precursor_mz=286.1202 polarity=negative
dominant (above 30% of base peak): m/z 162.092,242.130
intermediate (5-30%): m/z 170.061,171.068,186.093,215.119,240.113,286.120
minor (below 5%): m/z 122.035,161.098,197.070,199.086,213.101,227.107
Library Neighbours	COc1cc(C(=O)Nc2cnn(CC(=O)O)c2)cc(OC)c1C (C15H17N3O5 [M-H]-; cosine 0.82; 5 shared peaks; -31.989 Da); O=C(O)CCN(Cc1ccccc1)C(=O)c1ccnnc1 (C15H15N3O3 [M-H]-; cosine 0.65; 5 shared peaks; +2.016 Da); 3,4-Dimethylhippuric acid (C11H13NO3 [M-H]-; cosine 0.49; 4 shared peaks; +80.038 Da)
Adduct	[M-H]-
Formula	C15H17N3O3
Precursor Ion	C15H16N3O3-
Fragments	242.130 C14H16N3O-, 240.113 C14H14N3O-, 162.092 C10H12NO-
Neutral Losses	CO2 (carbon dioxide) to 242.130; CH2O2 (formic acid (or H2O + CO)) to 240.113
Smiles	CC(C)c1cccc(C(=O)Nc2cnn(CC(=O)O)c2)c1
Instrument	Bruker timsTOF Pro 2
Collision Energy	stepped 20/40/60 eV
Ccs	169.0
